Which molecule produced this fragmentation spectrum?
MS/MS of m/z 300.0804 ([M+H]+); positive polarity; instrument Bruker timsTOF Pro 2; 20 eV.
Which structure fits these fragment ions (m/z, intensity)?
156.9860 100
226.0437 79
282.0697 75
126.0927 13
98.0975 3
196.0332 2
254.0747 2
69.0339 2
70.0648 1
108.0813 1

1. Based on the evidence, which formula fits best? C14H15ClFNO3
2. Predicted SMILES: CC(CN(C(=O)c1cc(Cl)ccc1F)C1CC1)C(=O)O
3. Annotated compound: 3-[1-(5-chloro-2-fluorophenyl)-N-cyclopropylformamido]-2-methylpropanoic acid
